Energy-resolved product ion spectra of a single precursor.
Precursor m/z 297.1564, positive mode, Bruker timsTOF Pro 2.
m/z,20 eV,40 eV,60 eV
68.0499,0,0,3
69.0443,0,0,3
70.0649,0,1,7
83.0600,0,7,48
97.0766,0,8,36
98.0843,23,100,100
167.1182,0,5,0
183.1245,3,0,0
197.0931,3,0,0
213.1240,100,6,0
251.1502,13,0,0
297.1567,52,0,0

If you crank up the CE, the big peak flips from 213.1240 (C10H17N2O3+) to 98.0843 (C5H10N2+).
Adduct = [M+H]+
Formula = C13H20N4O4
Smiles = Cc1nc(CN2CCN(C3(C(=O)O)CCOC3)CC2)no1
Name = 3-{4-[(5-methyl-1,2,4-oxadiazol-3-yl)methyl]piperazin-1-yl}oxolane-3-carboxylic acid
